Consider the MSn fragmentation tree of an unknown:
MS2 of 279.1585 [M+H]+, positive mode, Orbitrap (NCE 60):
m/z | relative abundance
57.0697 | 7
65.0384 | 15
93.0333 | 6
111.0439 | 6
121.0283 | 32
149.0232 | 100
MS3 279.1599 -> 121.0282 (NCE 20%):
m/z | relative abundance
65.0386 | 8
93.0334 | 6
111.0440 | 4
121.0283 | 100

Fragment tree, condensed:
C16H23O4+ -(C9H18O2)-> C7H5O2+
Formula: C16H22O4
Class: Benzenoids > Benzene and substituted derivatives > Benzoic acids and derivatives
Smiles: CCCCOC(=O)c1ccccc1C(=O)OCCCC
Name: dibutyl phthalate
